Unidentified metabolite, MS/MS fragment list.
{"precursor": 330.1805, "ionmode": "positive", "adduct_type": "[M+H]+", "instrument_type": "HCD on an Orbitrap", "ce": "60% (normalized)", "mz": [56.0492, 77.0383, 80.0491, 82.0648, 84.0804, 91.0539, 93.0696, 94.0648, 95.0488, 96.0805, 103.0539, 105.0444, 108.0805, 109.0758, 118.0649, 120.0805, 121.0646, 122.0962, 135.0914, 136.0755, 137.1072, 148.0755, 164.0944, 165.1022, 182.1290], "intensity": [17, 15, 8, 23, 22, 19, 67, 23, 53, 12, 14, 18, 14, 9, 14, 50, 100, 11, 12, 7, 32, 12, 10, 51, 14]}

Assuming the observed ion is [M+H]+, M is 330.1805 - 1.0073 = 329.1732 Da.
A 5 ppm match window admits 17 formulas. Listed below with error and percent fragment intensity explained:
C13H24ClN7O +0.4 ppm, 100%
C12H24N7O2P +1.0 ppm, 100%
C18H23N3O3 -2.2 ppm, 100%
C11H20FN9O2 +2.5 ppm, 100%
Tied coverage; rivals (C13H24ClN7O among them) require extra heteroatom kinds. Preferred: C18H23N3O3, -2.2 ppm, RDBE 9.
Interpreting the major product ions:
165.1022 C9H13N2O+, loss of C9H11NO2
137.1072 C8H13N2+, loss of C10H11NO3
121.0646 C8H9O+, loss of C10H15N3O2
120.0805 C8H10N+, loss of C10H14N2O3
95.0488 C6H7O+, loss of C12H17N3O2
94.0648 C6H8N+, loss of C12H16N2O3
93.0696 C7H9+, loss of C11H15N3O3
84.0804 C5H10N+, loss of C13H14N2O3; tetrahydropyridinium (piperidine type)
82.0648 C5H8N+, loss of C13H16N2O3
Substructure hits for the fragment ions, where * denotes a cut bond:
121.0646 *C(C)Oc1ccccc1
95.0488 *Oc1ccccc1
84.0804 *C1CCN(*)CC1
82.0648 *C1CCN(*)CC1
Identification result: 1-[4-(5-AMINO-4-METHYL-1,2-OXAZOL-3-YL)PIPERIDIN-1-YL]-2-PHENOXYPROPAN-1-ONE (C18H23N3O3) with SMILES Cc1c(C2CCN(C(=O)C(C)Oc3ccccc3)CC2)noc1N.
Alternative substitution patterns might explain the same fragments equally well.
